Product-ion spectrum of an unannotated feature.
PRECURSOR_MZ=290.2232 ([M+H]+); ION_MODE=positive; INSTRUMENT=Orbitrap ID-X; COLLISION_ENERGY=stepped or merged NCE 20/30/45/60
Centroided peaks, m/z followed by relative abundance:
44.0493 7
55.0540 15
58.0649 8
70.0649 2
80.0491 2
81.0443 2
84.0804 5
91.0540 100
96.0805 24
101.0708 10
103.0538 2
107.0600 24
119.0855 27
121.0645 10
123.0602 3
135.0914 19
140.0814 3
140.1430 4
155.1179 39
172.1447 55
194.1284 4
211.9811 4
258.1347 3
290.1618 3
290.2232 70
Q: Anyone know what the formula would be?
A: C17H27N3O
Q: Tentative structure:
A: CCC(NC1CCN(CC(=O)NC)CC1)c1ccccc1
